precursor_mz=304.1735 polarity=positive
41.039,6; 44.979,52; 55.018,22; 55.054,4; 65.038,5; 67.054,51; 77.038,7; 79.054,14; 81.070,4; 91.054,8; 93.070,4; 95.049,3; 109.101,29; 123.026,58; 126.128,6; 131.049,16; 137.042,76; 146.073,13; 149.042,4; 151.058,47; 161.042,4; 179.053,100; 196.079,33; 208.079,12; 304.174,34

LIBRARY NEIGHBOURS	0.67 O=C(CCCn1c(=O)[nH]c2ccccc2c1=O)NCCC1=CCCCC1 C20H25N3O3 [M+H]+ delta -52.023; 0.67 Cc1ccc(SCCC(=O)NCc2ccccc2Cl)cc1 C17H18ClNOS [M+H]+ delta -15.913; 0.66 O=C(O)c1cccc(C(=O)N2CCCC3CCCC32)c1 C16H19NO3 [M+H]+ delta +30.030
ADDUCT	[M+H]+
NEUTRAL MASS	303.1657
FORMULA	C18H25NOS
RDBE	7
SMILES	Cc1ccc(SCCC(=O)NCCC2=CCCCC2)cc1
INSTRUMENT	Orbitrap ID-X, MSn scans merged into one pseudo-MS2
COLLISION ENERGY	merged NCE 20/30/40/60
